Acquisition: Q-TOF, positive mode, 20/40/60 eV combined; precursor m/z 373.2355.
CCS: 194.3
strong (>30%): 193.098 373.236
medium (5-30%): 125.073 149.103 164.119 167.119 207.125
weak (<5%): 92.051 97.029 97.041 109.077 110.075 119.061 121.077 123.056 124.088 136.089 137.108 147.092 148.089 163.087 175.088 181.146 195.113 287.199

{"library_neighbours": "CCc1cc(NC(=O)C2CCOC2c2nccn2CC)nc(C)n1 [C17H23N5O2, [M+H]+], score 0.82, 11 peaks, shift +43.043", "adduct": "[M+H]+", "neutral_mass": "372.2274", "candidate_formulas": "C19H28N6O2 (+2.3 ppm), C11H32N8O4S (+4.0 ppm), C13H33ClN6O4 (+8.2 ppm); 42 CHNOPSFCl formulas within 10 ppm", "formula": "C19H28N6O2", "precursor_ion": "C19H29N6O2+", "smiles": "CCc1nc(C2CCN(C(=O)C3CCOC3c3nccn3CC)CC2)n[nH]1", "name": "4-(5-ethyl-1H-1,2,4-triazol-3-yl)-1-[(2R,3R)-2-(1-ethyl-1H-imidazol-2-yl)oxolane-3-carbonyl]piperidine"}
